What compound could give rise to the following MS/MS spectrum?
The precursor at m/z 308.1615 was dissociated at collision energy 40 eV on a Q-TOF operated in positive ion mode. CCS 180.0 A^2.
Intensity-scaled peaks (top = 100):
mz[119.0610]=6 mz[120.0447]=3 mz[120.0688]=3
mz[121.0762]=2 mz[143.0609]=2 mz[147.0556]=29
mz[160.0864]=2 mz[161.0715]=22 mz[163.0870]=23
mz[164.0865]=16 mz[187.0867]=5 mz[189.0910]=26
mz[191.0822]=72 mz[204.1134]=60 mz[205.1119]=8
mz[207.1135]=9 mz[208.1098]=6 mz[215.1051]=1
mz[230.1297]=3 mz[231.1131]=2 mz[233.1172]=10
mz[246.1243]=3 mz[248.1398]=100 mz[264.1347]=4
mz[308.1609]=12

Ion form [M+H]+; neutral M computed as 308.1615 - 1.0073 = 307.1542.
At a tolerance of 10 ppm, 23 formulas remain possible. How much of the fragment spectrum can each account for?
C15H21N3O4 +3.3 ppm, 94%
C13H18FN7O -4.8 ppm, 70%
C9H22N7O3P +6.7 ppm, 73%
C10H19F2N7O2 -8.5 ppm, 53%
Fragments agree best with C15H21N3O4, which has 7 rings plus double bonds and a +3.3 ppm error.
Explained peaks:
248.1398 C13H18N3O2+, loss of C2H4O2
208.1098 C10H14N3O2+, loss of C5H8O2
204.1134 C11H14N3O+, loss of C4H8O3
191.0822 C10H11N2O2+, loss of C5H11NO2
187.0867 C11H11N2O+, loss of C4H11NO3
163.0870 C9H11N2O+, loss of C6H11NO3
161.0715 C9H9N2O+, loss of C6H13NO3
147.0556 C8H7N2O+, loss of C7H15NO3
119.0610 C7H7N2+, loss of C8H15NO4
Which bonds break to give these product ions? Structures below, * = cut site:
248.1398 *C(C)(C)NC(=O)c1ccc(N2CCOCC2)nc1
208.1098 *NC(=O)c1ccc(N2CCOCC2)nc1
191.0822 *C(=O)c1ccc(N2CCOCC2)nc1
163.0870 *c1ccc(N2CCOCC2)nc1
Our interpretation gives methyl 2-methyl-2-{[6-(morpholin-4-yl)pyridin-3-yl]formamido}propanoate (C15H21N3O4): COC(=O)C(C)(C)NC(=O)c1ccc(N2CCOCC2)nc1
